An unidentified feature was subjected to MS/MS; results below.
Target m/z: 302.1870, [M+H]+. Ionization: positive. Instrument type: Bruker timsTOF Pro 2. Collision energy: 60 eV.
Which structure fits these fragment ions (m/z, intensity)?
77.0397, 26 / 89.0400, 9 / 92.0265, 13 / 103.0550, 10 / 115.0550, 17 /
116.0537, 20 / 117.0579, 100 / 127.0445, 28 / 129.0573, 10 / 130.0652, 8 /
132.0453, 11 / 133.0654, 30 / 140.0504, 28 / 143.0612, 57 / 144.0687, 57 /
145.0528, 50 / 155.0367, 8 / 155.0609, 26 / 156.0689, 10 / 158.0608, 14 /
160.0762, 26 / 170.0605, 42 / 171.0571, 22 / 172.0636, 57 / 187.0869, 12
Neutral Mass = 301.1790
Formula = C17H23N3O2
Smiles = COc1ccc(-c2n[nH]cc2CNCC2CCCOC2)cc1
